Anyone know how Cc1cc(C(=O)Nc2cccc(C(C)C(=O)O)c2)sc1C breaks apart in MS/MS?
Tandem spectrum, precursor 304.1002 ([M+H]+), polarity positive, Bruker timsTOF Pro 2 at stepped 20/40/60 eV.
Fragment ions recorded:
s [>30%] at m/z 139.022 / 258.097.
m [5-30%] at m/z 113.043 / 128.051 / 146.061.
w [<5%] at m/z 111.027 / 304.102.
Collision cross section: 172.8
